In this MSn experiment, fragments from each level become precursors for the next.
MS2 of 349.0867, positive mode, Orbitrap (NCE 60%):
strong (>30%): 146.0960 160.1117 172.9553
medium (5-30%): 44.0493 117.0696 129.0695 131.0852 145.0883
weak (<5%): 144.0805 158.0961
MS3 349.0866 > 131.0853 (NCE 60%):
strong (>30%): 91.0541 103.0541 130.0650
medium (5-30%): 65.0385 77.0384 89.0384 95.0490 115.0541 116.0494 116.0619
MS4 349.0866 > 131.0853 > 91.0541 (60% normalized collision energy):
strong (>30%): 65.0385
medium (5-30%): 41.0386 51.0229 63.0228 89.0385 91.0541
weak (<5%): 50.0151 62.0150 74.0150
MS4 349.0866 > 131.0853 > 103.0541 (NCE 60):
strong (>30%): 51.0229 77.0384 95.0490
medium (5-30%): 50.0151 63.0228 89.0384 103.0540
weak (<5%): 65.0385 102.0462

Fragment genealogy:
C18H19Cl2N2O+ -(C8H8Cl2N2O)-> C10H11+ -(C3H4)-> C7H7+
C18H19Cl2N2O+ -(C8H8Cl2N2O)-> C10H11+ -(C2H4)-> C8H7+
ADDUCT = [M+H]+
FORMULA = C18H18Cl2N2O
SMILES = CN1CCc2ccccc2C1CNC(=O)c1ccc(Cl)c(Cl)c1
NAME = BPR1M97
